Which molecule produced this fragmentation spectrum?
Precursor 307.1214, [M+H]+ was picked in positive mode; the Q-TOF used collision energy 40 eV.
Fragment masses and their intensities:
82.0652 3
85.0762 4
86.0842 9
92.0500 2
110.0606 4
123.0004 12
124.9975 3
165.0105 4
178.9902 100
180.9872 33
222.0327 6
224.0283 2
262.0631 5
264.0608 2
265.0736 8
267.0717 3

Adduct [M+H]+ -> M = 307.1214 - 1.0073 = 306.1141 Da
My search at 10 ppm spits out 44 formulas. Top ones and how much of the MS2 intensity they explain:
C11H16F2N4O4 +0.5 ppm, 72%
C16H19ClN2O2 +2.0 ppm, 78%
C15H19N2O3P +2.6 ppm, 78%
C10H19F4N2O2P +6.8 ppm, 75%
In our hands C16H19ClN2O2 and C15H19N2O3P covered the product ions equally; we went with C16H19ClN2O2 (+2.0 ppm, RDBE 8).
Proposed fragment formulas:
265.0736 C13H14ClN2O2+, loss of C3H6
262.0631 C14H13ClNO2+, loss of dimethylamine or ethylamine (C2H7N)
222.0327 C11H9ClNO2+, loss of C5H11N
178.9902 C9H4ClO2+, loss of C7H16N2
123.0004 C7H4Cl+, loss of C9H16N2O2
110.0606 C6H8NO+, loss of C10H12ClNO
86.0842 C4H10N2+, loss of C12H10ClO2
85.0762 C4H9N2+, loss of C12H11ClO2
82.0652 C5H8N+, loss of C11H12ClNO2
Which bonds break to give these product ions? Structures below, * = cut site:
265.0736 *C(CN(*)C(=O)c1cc2cc(Cl)ccc2o1)N(C)C
262.0631 *C1CN(C(=O)c2cc3cc(Cl)ccc3o2)CC1C
222.0327 *CN(C*)C(=O)c1cc2cc(Cl)ccc2o1
178.9902 *C(=O)c1cc2cc(Cl)ccc2o1
Our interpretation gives 1-(5-chloro-1-benzofuran-2-carbonyl)-N,N,4-trimethylpyrrolidin-3-amine (C16H19ClN2O2): CC1CN(C(=O)c2cc3cc(Cl)ccc3o2)CC1N(C)C
